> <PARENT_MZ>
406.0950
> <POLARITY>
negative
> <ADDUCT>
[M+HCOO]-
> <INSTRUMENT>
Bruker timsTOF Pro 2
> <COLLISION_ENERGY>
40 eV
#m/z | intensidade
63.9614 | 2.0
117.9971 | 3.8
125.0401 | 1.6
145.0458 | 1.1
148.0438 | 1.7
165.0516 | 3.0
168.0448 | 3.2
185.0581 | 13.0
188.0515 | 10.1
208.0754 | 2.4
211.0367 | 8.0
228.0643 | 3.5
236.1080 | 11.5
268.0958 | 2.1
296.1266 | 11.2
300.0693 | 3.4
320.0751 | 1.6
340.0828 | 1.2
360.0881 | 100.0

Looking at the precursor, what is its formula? C17H19F3NO5S-
Note: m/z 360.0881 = C16H17F3NO3S-
What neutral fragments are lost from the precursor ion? CH2O2 (formic acid from the adduct) to 360.0881
Formula: C16H18F3NO3S
What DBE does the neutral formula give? 7
Key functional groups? amide, benzene ring, trifluoromethyl
Deduced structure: C1(NC(=O)C2CC2c2ccccc2C(F)(F)F)CCS(=O)(=O)CC1
